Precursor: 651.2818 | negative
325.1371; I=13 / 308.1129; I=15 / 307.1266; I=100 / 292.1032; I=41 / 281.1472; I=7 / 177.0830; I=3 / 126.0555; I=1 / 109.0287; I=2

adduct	[2M-H]-
formula	C16H20F2N2O3
fragments	325.1371 C16H19F2N2O3-, 307.1266 C16H17F2N2O2-, 281.1472 C15H19F2N2O-
smiles	CC(C)(CC(=O)NC1CCN(c2ccc(F)cc2F)C1)C(=O)O
instrument	Bruker timsTOF Pro 2
collision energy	60 eV
ccs	239.8
